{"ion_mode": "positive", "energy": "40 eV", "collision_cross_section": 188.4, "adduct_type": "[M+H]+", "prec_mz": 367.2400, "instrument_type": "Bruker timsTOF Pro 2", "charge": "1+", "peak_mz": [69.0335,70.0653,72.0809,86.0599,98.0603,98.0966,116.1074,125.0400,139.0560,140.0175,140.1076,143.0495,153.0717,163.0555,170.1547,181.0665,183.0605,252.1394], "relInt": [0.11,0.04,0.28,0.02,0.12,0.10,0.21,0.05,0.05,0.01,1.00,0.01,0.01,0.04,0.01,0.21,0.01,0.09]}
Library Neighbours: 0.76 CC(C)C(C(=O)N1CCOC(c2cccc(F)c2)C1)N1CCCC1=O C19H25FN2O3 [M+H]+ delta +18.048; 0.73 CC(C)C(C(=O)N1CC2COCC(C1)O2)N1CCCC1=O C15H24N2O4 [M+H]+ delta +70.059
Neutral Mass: 366.2319
Formula: C20H31FN2O3
Precursor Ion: C20H32FN2O3+
Smiles: CC1CN(C(C)(C)CNC(=O)CCCOc2ccccc2F)CC(C)O1
